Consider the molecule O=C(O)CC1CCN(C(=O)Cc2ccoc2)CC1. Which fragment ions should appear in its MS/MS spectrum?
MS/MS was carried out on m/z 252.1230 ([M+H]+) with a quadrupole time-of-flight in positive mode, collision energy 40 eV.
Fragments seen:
LARGE [30-100%] | 85.066 [C5H9O+], 82.067 [C5H8N+], 81.071 [C6H9+]
MEDIUM [5-30%] | 152.072 [C8H10NO2+], 144.103 [C7H14NO2+], 126.092 [C7H12NO+], 95.050 [C6H7O+], 79.055 [C6H7+]
Ion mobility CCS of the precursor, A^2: 156.9
